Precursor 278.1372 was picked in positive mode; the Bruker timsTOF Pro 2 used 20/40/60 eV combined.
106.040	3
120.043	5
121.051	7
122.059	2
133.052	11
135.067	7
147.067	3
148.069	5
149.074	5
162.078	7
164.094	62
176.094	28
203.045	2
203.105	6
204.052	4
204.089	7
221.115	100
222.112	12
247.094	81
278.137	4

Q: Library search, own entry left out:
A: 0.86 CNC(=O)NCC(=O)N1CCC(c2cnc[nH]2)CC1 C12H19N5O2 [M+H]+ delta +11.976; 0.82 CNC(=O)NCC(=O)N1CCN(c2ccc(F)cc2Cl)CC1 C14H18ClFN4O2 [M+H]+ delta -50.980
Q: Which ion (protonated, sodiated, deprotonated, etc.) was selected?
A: [M+H]+
Q: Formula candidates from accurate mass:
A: C13H18F3NO2 (+3.5 ppm), C11H15N7O2 (+4.3 ppm), C11H23N3OS2 (+6.0 ppm), C8H16F5N5 (-9.6 ppm); 18 CHNOPSFCl formulas within 10 ppm
Q: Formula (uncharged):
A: C11H15N7O2
Q: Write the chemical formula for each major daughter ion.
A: 247.094 C10H11N6O2+; 221.115 C9H13N6O+; 164.094 C7H10N5+
Q: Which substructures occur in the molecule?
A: amide, imide, urea, imidazole, pyrimidine
Q: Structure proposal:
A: CNC(=O)NC(=O)Cn1cnc2c(N(C)C)ncnc21
Q: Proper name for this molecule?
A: 1-{2-[6-(dimethylamino)-9H-purin-9-yl]acetyl}-3-methylurea
